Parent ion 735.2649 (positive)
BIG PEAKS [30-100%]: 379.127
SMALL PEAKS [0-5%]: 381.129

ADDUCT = [2M+Na]+
FORMULA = C19H20N2O5
FRAGMENTS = 379.127 C19H20N2NaO5+
INSTRUMENT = Bruker timsTOF Pro 2
COLLISION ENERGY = 40 eV
CCS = 248.0
